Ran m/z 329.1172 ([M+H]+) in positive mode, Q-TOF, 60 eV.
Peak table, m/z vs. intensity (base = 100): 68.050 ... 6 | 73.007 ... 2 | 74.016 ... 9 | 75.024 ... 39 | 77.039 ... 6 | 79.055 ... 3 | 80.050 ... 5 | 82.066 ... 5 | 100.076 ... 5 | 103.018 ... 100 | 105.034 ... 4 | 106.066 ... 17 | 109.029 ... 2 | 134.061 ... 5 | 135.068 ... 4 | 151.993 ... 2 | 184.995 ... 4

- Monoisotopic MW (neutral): 328.1093
- Write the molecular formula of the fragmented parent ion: C14H21N2O5S+
- Peak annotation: 106.066 C7H8N+, 103.018 C7H3O+, 75.024 C6H3+
- Assign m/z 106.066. C7H8N+
- Neutral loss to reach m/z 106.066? C7H13NO5S
- Diagnostic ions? 105.034 = benzoyl, 77.039 = phenyl
- What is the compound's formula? C14H20N2O5S
- Ring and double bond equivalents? 6
- Notes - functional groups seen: amide, alcohol, methoxy, sulfonamide, benzene ring, pyrrolidine
- State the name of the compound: 4-{[(2S,4R)-2-(hydroxymethyl)-4-methoxypyrrolidin-1-yl]sulfonyl}-N-methylbenzamide
- Compound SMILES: c1cc(C(=O)NC)ccc1S(=O)(=O)N1CC(OC)CC1CO
